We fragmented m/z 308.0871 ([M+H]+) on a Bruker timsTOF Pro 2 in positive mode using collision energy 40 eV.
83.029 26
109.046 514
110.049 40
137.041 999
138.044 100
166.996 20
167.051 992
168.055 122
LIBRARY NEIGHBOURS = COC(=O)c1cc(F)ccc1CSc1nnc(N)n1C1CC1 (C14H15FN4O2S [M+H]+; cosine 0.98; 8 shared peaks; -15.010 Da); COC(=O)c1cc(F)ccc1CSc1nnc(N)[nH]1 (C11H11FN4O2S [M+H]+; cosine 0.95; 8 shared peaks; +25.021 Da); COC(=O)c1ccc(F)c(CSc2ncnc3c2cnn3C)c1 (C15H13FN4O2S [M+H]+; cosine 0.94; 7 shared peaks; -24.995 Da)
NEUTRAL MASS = 307.0791
CANDIDATE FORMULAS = C22H10FN (+0.3 ppm), C9H17F3NO5P (+0.6 ppm), C14H14FN3O2S (+2.4 ppm), C11H18ClF4NS (+4.4 ppm), C14H17N3OS2 (-4.8 ppm); 51 CHNOPSFCl formulas within 10 ppm
FORMULA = C14H14FN3O2S
PRECURSOR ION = C14H15FN3O2S+
NAME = methyl 2-{[(4-cyclopropyl-4H-1,2,4-triazol-3-yl)sulfanyl]methyl}-5-fluorobenzoate
SMILES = Fc1ccc(CSc2nncn2C2CC2)c(C(=O)OC)c1
